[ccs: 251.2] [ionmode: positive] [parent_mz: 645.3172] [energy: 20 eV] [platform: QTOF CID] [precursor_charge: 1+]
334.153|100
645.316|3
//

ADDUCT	[2M+Na]+
NEUTRAL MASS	311.1634
FORMULA	C18H21N3O2
